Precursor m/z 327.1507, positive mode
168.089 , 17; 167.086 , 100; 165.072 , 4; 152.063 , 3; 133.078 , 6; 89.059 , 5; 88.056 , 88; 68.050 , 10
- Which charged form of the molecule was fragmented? [M+H]+
- Monoisotopic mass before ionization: 326.1431
- Candidate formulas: C19H19FN2O2 (+1.1 ppm), C22H18N2O (+4.6 ppm), C12H16F2N8O (+5.9 ppm), C16H23FN2O2S (-9.2 ppm); 42 CHNOPSFCl formulas within 10 ppm
- Chemical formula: C19H19FN2O2
- In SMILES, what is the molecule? NC(=O)C1CC(F)CN1C(=O)Cc1ccc(-c2ccccc2)cc1
- Instrument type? Bruker timsTOF Pro 2
- CE: 40 eV
- CCS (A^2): 182.3
